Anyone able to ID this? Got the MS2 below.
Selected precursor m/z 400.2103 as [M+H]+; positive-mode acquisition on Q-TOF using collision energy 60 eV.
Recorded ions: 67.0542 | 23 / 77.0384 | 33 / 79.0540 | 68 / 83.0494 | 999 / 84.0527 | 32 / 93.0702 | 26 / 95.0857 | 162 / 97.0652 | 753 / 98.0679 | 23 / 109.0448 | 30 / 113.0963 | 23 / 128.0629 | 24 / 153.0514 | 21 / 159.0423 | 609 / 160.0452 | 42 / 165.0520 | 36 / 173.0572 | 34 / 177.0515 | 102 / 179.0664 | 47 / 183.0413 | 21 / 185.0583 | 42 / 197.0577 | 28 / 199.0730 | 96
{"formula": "C21H28F3NO3", "smiles": "C1CC(CNC(=O)C(C)C2CCOCC2)(c2cccc(C(F)(F)F)c2)CCO1"}
